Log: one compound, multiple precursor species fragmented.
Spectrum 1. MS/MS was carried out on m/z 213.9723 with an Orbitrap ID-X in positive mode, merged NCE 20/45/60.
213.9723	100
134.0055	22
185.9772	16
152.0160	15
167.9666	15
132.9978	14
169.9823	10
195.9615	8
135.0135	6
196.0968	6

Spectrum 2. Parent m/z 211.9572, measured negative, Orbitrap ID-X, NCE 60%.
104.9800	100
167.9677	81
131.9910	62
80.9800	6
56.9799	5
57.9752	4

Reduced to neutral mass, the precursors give 212.9650 from 213.9723 as [M+H]+; 212.9645 from 211.9572 as [M-H]-.
formula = C8H4ClNO2S
fragments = from the [M-H]- precursor, 167.9677 C7H3ClNS-, 131.9910 C7H2NS-
smiles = O=C(O)c1csc2ncc(Cl)cc12
